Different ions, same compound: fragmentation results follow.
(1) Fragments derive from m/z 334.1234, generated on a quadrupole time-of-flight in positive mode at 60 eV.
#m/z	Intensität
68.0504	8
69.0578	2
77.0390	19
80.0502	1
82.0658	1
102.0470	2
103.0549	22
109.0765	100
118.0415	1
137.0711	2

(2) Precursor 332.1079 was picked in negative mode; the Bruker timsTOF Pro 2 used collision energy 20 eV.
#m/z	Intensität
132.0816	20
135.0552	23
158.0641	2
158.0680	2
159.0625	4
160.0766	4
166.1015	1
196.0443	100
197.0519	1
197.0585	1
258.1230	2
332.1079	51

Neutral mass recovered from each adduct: 333.1161 from 334.1234 as [M+H]+, 333.1152 from 332.1079 as [M-H]-.
formula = C16H19N3O3S
fragments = from the [M+H]+ precursor, 109.0765 C6H9N2+, 103.0549 C8H7+, 77.0390 C6H5+, 68.0504 C4H6N+
smiles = Cc1n[nH]c(C)c1CC(=O)N(C)C1CS(=O)(=O)c2ccccc21
